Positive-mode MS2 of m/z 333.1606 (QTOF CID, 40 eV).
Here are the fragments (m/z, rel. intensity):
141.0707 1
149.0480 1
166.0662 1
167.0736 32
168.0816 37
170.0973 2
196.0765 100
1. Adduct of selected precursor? [M+H]+
2. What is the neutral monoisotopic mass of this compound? 332.1525
3. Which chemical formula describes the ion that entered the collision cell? C21H21N2O2+
4. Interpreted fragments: 196.0765 C13H10NO+, 168.0816 C12H10N+, 167.0736 C12H9N+
5. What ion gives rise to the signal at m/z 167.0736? C12H9N+
6. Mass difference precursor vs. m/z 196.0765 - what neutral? C8H11NO
7. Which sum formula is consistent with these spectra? C21H20N2O2
8. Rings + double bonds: 13
9. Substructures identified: amide; methoxy; benzene ring; pyridine
10. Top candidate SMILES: c1(NC(=O)c2cccc(-c3ccccn3)c2C)cc(C)ccc1OC
11. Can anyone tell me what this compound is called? N-(2-methoxy-5-methylphenyl)-2-methyl-3-(pyridin-2-yl)benzamide
